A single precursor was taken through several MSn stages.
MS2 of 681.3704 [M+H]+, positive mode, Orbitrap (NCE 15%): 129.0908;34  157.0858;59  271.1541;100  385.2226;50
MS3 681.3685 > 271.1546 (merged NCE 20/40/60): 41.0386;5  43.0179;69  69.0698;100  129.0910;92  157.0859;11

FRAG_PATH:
C32H57O15+ -(C18H34O10)-> C14H23O5+
1. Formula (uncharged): C32H56O15
2. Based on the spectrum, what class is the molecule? Organic acids and derivatives > Peptidomimetics > Depsipeptides
3. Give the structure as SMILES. CCC(C)C(OC(C)=O)C(=O)OC(C(=O)OC(C(=O)OC(C(=O)OCC(O)C(O)C(O)C(O)CO)C(C)CC)C(C)CC)C(C)CC
